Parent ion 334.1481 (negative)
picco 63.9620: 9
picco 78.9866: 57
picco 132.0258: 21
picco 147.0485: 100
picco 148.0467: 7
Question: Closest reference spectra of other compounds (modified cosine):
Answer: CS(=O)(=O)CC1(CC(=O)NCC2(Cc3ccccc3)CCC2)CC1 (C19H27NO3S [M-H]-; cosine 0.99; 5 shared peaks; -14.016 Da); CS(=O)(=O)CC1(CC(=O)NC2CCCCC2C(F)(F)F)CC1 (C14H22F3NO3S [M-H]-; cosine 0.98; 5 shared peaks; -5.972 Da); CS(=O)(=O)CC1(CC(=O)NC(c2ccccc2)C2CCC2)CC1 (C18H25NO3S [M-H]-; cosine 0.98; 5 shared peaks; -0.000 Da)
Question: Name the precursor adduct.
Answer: [M-H]-
Question: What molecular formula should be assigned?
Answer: C18H25NO3S
Question: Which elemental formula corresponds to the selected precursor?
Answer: C18H24NO3S-
Question: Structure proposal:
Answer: CC1(NC(=O)CC2(CS(C)(=O)=O)CC2)CCc2ccccc2C1
Question: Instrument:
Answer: Bruker timsTOF Pro 2
Question: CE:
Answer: 40 eV
Question: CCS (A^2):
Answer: 177.9
